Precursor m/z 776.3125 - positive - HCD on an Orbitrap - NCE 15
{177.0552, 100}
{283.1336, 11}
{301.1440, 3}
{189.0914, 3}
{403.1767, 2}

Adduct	[M+NH4]+
Neutral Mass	758.2786
Formula	C38H46O16
Fragments	301.1440 C18H21O4+; 283.1336 C18H19O3+; 177.0552 C10H9O3+
Class	Organooxygen compounds / Carbohydrates and carbohydrate conjugates
Smiles	COc1cc(C=CC(=O)OC2CC(OC(C)=O)C(OC(C)=O)C3C2CCC2C(=O)OC(c4ccoc4)CC23C)ccc1OC1OC(CO)C(O)C(O)C1O
